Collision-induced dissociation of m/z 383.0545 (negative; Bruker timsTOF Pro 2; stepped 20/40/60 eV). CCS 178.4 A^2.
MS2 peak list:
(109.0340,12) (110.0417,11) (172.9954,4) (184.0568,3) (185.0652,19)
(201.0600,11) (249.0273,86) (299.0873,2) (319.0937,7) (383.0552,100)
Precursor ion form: [M-H]-
Neutral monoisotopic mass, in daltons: 384.0614
Which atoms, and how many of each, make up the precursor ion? C16H16FN2O4S2-
Major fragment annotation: 110.0417 C6H5FN-
Suggest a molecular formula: C16H17FN2O4S2
How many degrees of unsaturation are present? 9
In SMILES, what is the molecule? O=S(=O)(Nc1cccc(F)c1)c1ccc(S(=O)(=O)N2CCCC2)cc1
